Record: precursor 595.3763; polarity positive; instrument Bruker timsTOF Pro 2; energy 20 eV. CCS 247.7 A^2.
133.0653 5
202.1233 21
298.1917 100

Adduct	[2M+H]+
Neutral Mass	297.1841
Formula	C18H23N3O
Fragments	298.1917 C18H24N3O+; 202.1233 C13H16NO+; 133.0653 C9H9O+
Smiles	Cc1ccc(C(=O)N2CCCC2c2c(C)n[nH]c2C)c(C)c1
